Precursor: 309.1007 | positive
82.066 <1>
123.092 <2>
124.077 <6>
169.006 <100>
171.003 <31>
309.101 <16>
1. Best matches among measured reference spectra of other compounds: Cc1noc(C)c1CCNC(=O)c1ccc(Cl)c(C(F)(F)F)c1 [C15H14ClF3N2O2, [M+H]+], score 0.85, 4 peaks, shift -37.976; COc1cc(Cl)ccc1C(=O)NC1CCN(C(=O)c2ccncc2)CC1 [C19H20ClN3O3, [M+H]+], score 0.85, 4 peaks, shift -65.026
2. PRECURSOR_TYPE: [M+H]+
3. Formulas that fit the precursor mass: C15H17ClN2O3 (+2.1 ppm), C7H15F3N4O6 (-3.1 ppm), C13H13F5N2O (-4.5 ppm), C9H15F2N6O2P (-9.1 ppm); 55 CHNOPSFCl formulas within 10 ppm
4. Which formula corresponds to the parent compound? C15H17ClN2O3
5. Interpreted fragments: 169.006 C8H6ClO2+; 124.077 C7H10NO+
6. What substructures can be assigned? amide; methoxy; benzene ring; aryl chloride
7. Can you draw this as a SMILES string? o1nc(C)c(CCNC(=O)c2ccc(Cl)c(OC)c2)c1C
8. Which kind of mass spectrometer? Bruker timsTOF Pro 2
9. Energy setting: 20 eV
10. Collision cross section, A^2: 173.1
